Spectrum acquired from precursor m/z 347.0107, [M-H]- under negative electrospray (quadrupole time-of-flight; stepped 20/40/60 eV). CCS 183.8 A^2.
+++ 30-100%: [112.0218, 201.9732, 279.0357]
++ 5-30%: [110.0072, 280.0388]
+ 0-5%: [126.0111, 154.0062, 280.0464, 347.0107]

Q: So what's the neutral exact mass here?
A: 348.0169
Q: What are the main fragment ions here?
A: 201.9732 C7H5ClNO2S-; 112.0218 C5H6NS-; 110.0072 C5H4NS-
Q: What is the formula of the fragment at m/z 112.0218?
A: C5H6NS-
Q: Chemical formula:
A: C13H14ClFN2O2S2
Q: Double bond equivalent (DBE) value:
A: 7
Q: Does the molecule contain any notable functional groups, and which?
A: sulfonamide, benzene ring, thiazole, aryl fluoride, aryl chloride
Q: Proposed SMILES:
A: Cc1cnc(CCNS(=O)(=O)Cc2cc(Cl)ccc2F)s1
